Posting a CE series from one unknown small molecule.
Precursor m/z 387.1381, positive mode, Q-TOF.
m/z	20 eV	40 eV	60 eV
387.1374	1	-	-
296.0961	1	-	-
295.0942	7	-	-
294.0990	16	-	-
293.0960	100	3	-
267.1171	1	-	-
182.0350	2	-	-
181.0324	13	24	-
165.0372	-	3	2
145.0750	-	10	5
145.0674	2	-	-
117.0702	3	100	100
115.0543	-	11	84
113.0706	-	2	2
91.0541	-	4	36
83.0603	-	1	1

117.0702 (C9H9+) becomes the base peak at high energy, while 293.0960 (C14H17N2O3S+) holds that role at low energy.
What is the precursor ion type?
[M+H]+
What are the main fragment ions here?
293.0960 C14H17N2O3S+; 181.0324 C9H9O2S+; 145.0750 C9H9N2+; 117.0702 C9H9+; 115.0543 C9H7+; 91.0541 C7H7+
Molecular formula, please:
C20H22N2O4S
Translate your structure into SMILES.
O=C(Oc1ccccc1)N1CCN(S(=O)(=O)c2ccc3c(c2)CCC3)CC1
